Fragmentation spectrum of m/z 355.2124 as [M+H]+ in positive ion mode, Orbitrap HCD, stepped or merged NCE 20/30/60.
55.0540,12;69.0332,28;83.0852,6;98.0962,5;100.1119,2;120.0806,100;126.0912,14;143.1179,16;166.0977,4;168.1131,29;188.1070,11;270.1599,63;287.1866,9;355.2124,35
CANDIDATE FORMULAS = C17H30ClF3N2 (+0.5 ppm), C16H31FO7 (-0.7 ppm), C20H26N4O2 (-1.3 ppm); 20 CHNOPSFCl formulas within 5 ppm
FORMULA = C20H26N4O2
PRECURSOR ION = C20H27N4O2+
FRAGMENTS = 287.1866 C16H23N4O+; 270.1599 C16H20N3O+; 188.1070 C12H14NO+; 168.1131 C8H14N3O+; 120.0806 C8H10N+; 83.0852 C6H11+; 69.0332 C4H5O+; 55.0540 C4H7+
SMILES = C1CC1C(=O)NC(Cc1ccccc1)c1nnc(N2CCCCCC2)o1
